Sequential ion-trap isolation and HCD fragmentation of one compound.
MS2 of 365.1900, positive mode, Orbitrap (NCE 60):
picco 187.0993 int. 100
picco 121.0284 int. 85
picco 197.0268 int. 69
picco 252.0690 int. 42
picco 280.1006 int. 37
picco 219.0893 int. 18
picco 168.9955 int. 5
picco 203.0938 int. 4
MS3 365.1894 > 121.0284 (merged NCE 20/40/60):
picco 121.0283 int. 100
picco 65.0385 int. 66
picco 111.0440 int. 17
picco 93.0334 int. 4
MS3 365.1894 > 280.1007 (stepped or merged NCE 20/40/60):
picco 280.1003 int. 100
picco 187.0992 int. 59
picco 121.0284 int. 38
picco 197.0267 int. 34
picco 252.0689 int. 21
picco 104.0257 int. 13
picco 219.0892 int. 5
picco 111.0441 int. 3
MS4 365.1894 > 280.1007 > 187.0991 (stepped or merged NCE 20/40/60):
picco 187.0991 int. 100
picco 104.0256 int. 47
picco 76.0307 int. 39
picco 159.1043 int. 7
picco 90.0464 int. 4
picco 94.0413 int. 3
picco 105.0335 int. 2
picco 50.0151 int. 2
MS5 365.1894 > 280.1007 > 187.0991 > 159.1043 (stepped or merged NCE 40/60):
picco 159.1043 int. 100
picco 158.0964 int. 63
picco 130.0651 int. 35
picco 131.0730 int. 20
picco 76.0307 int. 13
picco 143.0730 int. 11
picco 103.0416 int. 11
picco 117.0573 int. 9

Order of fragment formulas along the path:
C19H29N2O3S+ -(C5H11N)-> C14H18NO3S+ -(C2H5O2S)-> C12H13NO+ -(CO)-> C11H13N+
adduct: [M+H]+
formula: C19H28N2O3S
smiles: CCS(=O)(=O)c1ccc(C(=O)N2CCCC2CN2CCCCC2)cc1
